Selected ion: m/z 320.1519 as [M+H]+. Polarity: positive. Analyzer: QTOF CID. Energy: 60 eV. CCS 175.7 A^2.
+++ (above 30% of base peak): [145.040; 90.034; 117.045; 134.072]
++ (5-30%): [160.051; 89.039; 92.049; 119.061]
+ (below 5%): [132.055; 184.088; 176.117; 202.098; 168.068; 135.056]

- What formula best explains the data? C18H17N5O
- Enter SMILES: CCCn1c(NC(=O)c2n[nH]c3ccccc23)nc2ccccc21
